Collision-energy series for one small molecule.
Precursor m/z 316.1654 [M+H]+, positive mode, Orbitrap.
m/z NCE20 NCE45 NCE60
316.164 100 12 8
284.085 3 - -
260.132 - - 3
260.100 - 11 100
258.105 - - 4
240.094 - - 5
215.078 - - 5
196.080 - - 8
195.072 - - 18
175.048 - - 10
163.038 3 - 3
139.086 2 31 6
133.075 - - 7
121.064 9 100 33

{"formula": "C17H21N3O3", "smiles": "COc1ccc(CNC(=O)Cn2cnc(C(C)C)cc2=O)cc1"}
